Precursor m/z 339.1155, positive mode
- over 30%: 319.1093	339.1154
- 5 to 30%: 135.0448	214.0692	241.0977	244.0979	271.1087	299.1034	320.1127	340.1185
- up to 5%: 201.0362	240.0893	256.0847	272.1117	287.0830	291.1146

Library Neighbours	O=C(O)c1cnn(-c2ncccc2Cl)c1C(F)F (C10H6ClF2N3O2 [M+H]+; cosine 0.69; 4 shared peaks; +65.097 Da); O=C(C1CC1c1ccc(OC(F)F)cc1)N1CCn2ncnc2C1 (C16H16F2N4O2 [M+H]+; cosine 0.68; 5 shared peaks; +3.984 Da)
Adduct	[M+H]+
Formula	C16H16F2N2O4
Smiles	COc1ccc(N(C)C(=O)c2ccc(OC)c(OC(F)F)c2)cn1
Instrument	Bruker timsTOF Pro 2
Collision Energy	20 eV
Ccs	176.9
